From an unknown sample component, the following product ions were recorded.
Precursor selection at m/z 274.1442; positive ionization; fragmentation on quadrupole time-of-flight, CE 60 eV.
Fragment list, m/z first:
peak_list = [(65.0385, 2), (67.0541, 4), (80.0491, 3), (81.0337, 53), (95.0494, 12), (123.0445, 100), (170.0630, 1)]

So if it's [M+H]+, the molecule itself is 274.1442 - 1.0073 = 273.1369 Da.
Against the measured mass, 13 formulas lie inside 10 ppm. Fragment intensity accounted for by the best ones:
C9H19N7OS -0.9 ppm, 100%
C16H19NO3 +1.6 ppm, 99%
C13H20FNO4 -2.6 ppm, 100%
C11H20ClN5O +4.7 ppm, 99%
C9H16FN7O2 +7.2 ppm, 100%
Tie-break: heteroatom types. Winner C16H19NO3 (+1.6 ppm, RDBE 8); runner-up C9H19N7OS needs more element kinds.
Working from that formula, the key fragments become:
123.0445 C7H7O2+, loss of C9H13NO
95.0494 C6H7O+, loss of C10H13NO2
81.0337 C5H5O+, loss of C11H15NO2
67.0541 C5H7+, loss of C11H13NO3
Here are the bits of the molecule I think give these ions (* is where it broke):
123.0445 *C(=O)c1cc(C)oc1C
95.0494 *c1cc(C)oc1C
ID: CCCOc1ccccc1NC(=O)c1cc(C)oc1C  FORMULA: C16H19NO3
